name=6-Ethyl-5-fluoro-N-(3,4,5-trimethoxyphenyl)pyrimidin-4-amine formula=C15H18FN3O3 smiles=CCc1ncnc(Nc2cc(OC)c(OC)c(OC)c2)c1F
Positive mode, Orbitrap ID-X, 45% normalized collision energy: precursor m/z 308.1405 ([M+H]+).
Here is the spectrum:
high (> 30 %):
247.1110; 278.0929 [C13H13FN3O3+]; 292.1089 [C14H15FN3O3+]
mid (5–30 %):
218.0721 [C11H9FN3O+]; 218.1082 [C12H13FN3+]; 219.1161 [C12H14FN3+]; 246.1025 [C13H13FN3O+]; 250.0982 [C12H13FN3O2+]; 262.0977 [C13H13FN3O2+]; 264.1139 [C13H15FN3O2+]; 274.0981 [C14H13FN3O2+]; 308.1402 [C15H19FN3O3+]
